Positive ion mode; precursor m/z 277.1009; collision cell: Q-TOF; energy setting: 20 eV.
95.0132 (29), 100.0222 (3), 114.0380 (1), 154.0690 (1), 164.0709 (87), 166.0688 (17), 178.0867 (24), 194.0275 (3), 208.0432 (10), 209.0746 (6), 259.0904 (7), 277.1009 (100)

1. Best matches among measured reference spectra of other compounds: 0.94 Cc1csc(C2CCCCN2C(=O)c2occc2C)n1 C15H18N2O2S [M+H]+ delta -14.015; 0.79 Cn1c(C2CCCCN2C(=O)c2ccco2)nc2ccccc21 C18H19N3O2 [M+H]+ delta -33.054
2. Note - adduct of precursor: [M+H]+
3. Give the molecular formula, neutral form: C14H16N2O2S
4. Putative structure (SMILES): Cc1csc(C2CCCCN2C(=O)c2ccco2)n1
5. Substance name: 1-(furan-2-carbonyl)-2-(4-methyl-1,3-thiazol-2-yl)piperidine
